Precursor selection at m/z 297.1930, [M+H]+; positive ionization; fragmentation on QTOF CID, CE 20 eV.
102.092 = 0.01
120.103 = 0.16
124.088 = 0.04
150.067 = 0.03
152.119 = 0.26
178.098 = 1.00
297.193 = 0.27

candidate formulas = C14H24N4O3 (+3.0 ppm), C13H28O7 (+7.5 ppm), C11H28N4O3S (-8.4 ppm), C14H27ClF2N2 (+8.9 ppm); 13 CHNOPSFCl formulas within 10 ppm
formula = C14H24N4O3
groups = alcohol; methoxy; urea; pyrazole
smiles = COCCC(CO)NC(=O)Nc1cc(C2CCC2)nn1C
